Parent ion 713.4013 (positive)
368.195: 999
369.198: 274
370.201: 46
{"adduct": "[2M+Na]+", "formula": "C19H27N3O3", "fragments": "368.195 C19H27N3NaO3+", "rdbe": "8", "instrument": "Bruker timsTOF Pro 2", "collision_energy": "stepped 20/40/60 eV", "ccs": "270.2"}
